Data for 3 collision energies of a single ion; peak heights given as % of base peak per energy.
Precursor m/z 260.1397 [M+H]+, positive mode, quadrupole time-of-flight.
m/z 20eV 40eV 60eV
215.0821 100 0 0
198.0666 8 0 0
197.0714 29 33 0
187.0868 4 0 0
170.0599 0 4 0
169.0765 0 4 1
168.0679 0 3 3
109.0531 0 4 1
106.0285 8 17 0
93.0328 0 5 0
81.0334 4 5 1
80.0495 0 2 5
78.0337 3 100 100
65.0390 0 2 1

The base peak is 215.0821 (C12H11N2O2+) when the collision energy is low and 78.0337 (C5H4N+) when it is high.
formula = C14H17N3O2
smiles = c1(C(=O)NCC(c2ccco2)N(C)C)ccccn1
